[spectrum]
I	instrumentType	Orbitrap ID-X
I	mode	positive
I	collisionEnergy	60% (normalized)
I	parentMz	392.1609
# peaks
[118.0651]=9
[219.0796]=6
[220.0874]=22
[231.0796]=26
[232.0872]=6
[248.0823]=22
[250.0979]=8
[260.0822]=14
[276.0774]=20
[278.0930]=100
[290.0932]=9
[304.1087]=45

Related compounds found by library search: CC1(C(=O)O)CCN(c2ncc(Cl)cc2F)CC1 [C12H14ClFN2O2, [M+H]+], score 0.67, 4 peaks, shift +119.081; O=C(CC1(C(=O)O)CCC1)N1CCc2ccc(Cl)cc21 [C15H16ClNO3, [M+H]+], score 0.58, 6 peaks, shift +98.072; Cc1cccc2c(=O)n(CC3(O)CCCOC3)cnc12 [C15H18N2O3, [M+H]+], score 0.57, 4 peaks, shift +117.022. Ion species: [M+H]+. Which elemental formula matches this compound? C22H21N3O4. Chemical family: Benzodiazines. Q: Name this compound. Icotinib. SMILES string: C#Cc1cccc(Nc2ncnc3cc4c(cc23)OCCOCCOCCO4)c1.
